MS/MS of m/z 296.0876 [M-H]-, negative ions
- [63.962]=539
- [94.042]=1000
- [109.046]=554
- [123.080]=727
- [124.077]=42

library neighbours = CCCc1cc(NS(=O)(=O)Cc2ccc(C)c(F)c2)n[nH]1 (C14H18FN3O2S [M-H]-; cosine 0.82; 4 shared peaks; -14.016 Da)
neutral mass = 297.0947
candidate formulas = C13H16FN3O2S (+0.5 ppm), C10H17F2N3O3S (-3.3 ppm), C11H21FNO3PS (-5.1 ppm), C13H13F2N3O3 (+8.0 ppm); 34 CHNOPSFCl formulas within 10 ppm
formula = C13H16FN3O2S
smiles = CCCc1cc(NS(=O)(=O)Cc2cccc(F)c2)n[nH]1
instrument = Bruker timsTOF Pro 2
collision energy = 60 eV
ccs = 166.5
